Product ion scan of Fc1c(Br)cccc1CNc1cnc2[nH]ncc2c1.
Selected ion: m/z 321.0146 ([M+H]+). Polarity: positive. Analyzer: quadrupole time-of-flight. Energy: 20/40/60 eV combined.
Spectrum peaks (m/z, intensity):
M/Z:
80.0371; 105.0462; 106.0415; 107.0300; 107.0487; 108.0377; 120.0569; 133.0518; 134.0596; 186.9560; 301.0089; 321.0148
Intensity:
13; 2; 2; 10; 59; 26; 3; 4; 100; 48; 4; 84
annotation:
-; -; -; C7H4F+; -; C7H5F+; C6H6N3+; C6H5N4+; C6H6N4+; C7H5BrF+; C13H10BrN4+; C13H11BrFN4+
